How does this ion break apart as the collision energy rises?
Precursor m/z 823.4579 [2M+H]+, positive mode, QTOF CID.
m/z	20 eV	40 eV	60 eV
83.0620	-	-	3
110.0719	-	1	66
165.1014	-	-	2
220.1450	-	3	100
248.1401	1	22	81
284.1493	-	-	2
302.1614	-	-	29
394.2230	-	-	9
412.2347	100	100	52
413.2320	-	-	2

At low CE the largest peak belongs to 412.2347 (C22H30N5O3+); by high CE, 220.1450 (C12H18N3O+) is largest.
1. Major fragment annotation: 412.2347 C22H30N5O3+; 302.1614 C15H20N5O2+; 248.1401 C13H18N3O2+; 220.1450 C12H18N3O+; 110.0719 C5H8N3+
2. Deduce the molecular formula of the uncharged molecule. C22H29N5O3
3. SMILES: C(Cc1c[nH]cn1)(NC(=O)C1CCCCC1)C(=O)NCc1cccc(C(=O)NC)c1
